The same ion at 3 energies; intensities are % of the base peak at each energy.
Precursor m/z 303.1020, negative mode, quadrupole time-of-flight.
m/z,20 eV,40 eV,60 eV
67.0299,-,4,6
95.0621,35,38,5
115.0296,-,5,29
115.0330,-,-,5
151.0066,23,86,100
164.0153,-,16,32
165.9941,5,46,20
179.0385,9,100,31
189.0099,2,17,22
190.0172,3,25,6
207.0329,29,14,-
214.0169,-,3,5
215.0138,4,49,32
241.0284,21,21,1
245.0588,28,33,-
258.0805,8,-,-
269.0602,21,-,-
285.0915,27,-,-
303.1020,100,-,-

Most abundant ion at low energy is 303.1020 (C15H16ClN4O-); at high energy it is 151.0066 (C7H4ClN2-).
adduct	[M-H]-
formula	C15H17ClN4O
smiles	CCn1cc(C(=O)Nc2cc(Cl)ccc2NC2CC2)cn1
